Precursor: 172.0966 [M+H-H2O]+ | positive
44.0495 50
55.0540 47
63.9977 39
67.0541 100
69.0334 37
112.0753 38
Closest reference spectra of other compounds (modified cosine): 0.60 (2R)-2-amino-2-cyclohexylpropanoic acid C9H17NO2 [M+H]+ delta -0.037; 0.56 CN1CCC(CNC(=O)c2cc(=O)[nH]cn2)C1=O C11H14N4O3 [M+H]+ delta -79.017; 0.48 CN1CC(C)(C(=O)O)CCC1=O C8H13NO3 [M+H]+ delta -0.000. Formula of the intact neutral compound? C8H15NO4. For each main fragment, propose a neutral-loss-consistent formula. 67.0541 C5H7+, 55.0540 C4H7+, 44.0495 C2H6N+. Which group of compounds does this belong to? Indolizidines. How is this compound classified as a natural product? Alkaloids / Lysine alkaloids / Indolizidine alkaloids. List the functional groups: alcohol; tertiary amine; piperidine; pyrrolidine. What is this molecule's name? castanospermine. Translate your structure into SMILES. OC1CN2CCC(O)C2C(O)C1O. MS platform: Orbitrap ID-X. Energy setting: NCE 60%.
